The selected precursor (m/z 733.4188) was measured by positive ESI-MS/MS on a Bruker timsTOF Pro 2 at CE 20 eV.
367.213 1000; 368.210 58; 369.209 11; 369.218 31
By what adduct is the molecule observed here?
[2M+H]+
Which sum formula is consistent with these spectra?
C21H26N4O2
Product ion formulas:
367.213 C21H27N4O2+
